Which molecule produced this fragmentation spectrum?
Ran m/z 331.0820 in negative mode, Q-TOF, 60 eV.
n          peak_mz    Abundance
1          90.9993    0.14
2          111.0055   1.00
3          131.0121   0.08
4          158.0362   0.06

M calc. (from [M-H]-): 331.0820 + 1.0073 = 332.0893 Da
10 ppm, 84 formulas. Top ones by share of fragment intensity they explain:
C15H18F2O4S -0.3 ppm, 100%
C11H9FN10O2 -0.4 ppm, 100%
C16H11F3N4O +2.4 ppm, 100%
C16H19F3S2 +3.8 ppm, 100%
Coverage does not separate C16H11F3N4O from C16H19F3S2; the formula is C16H11F3N4O (+2.4 ppm, RDBE 12).
The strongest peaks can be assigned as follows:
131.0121 C6H2F3-, loss of C10H8N4O
111.0055 C6HF2-, loss of C10H9FN4O
90.9993 C6F-, loss of C10H10F2N4O
Assign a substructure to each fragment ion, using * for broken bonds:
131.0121 *c1cc(F)c(F)cc1F
Structure: Cc1nncn1-c1cccc(NC(=O)c2cc(F)c(F)cc2F)c1 (C16H11F3N4O).
